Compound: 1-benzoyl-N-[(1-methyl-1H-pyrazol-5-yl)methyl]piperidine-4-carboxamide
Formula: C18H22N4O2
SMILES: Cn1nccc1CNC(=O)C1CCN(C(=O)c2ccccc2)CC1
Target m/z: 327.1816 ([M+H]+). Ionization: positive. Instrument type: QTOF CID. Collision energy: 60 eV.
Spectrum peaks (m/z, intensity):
105.034 89 C7H5O+
95.061 25 C5H7N2+
77.040 100 C6H5+
